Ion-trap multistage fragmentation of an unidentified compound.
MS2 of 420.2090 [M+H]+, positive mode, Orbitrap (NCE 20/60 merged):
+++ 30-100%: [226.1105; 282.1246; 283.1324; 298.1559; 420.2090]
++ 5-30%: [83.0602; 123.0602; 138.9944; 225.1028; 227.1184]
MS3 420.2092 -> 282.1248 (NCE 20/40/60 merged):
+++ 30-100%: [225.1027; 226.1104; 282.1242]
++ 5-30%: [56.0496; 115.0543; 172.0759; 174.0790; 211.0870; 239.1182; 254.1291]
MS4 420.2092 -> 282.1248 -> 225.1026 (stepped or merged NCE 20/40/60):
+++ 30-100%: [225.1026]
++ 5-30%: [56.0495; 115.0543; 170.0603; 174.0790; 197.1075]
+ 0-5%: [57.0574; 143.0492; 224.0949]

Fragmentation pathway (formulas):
C25H27FN3O2+ -(C9H11F)-> C16H16N3O2+ -(C2H3NO)-> C14H13N2O+
Chemical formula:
C25H26FN3O2
Give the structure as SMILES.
c1cc(F)ccc1C(C)N1CCCC(=Cc2ccc(-n3cnc(C)c3)c(OC)c2)C1=O
